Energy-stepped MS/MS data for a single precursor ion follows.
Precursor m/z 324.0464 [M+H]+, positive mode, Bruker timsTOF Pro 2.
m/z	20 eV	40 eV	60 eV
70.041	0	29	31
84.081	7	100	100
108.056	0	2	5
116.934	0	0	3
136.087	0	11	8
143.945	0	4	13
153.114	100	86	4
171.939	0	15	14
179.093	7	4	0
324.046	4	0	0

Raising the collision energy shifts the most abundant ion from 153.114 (C7H13N4+) to 84.081 (C5H10N+).
1. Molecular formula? C12H14BrN5O
2. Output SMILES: O=C(c1cc(Br)c[nH]1)N1CCCCC1c1nc[nH]n1
3. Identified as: 1-(4-bromo-1H-pyrrole-2-carbonyl)-2-(1H-1,2,4-triazol-3-yl)piperidine
